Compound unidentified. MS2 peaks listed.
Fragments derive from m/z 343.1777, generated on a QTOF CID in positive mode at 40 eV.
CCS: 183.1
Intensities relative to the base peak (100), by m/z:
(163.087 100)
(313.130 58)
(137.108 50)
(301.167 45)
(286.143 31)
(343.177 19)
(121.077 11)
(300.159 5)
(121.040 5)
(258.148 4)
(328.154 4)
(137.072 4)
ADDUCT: [M+H]+
FORMULA: C18H22N4O3
SMILES: COc1cc(NC(=O)c2cnc3n2CCCCC3)ccc1NC(C)=O
